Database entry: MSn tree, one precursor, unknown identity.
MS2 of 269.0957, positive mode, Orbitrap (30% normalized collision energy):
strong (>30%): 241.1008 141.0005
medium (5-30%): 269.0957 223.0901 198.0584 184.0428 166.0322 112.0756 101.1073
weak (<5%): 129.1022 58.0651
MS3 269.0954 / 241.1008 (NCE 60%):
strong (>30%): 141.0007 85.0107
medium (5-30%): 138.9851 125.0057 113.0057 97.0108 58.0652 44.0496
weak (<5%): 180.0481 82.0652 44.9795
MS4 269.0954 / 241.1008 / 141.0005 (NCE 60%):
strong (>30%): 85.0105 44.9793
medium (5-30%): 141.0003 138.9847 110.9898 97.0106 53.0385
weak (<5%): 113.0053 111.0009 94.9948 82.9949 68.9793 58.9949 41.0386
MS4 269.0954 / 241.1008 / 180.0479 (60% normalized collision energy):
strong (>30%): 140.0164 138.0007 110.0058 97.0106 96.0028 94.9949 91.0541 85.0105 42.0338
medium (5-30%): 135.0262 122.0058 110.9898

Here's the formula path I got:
C12H17N2O3S+, minus CO gives C11H17N2O2S+, minus C5H12N2 gives C6H5O2S+
C12H17N2O3S+, minus CO gives C11H17N2O2S+, minus C2H7NO gives C9H10NOS+
Which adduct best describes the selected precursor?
[M+H]+
Assigned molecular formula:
C12H16N2O3S
Assigned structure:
CC1(C)C(=O)NCCN1Cc1ccsc1C(=O)O
Structure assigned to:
3-[(2,2-dimethyl-3-oxopiperazin-1-yl)methyl]thiophene-2-carboxylic acid
